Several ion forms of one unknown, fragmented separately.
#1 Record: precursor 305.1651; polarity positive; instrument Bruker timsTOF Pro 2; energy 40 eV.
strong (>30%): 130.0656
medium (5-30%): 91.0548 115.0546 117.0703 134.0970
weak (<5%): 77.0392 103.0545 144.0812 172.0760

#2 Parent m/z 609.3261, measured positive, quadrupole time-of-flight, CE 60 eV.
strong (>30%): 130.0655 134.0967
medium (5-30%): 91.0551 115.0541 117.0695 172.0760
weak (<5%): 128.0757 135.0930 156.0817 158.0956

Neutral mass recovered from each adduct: 304.1578 from 305.1651 as [M+H]+, 304.1594 from 609.3261 as [2M+H]+.
Question: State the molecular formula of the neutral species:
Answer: C20H20N2O
Question: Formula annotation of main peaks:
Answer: from the [2M+H]+ precursor, 172.0760 C11H10NO+; 134.0967 C9H12N+; 130.0655 C9H8N+; 117.0695 C9H9+; 91.0551 C7H7+
Question: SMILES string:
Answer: O=C(CCc1c[nH]c2ccccc12)NC1CC1c1ccccc1
